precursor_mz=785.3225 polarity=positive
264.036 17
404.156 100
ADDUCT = [2M+Na]+
FORMULA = C19H22F3N3O2
PRECURSOR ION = C38H44F6N6NaO4+
INSTRUMENT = Bruker timsTOF Pro 2
COLLISION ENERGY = 60 eV
CCS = 268.6
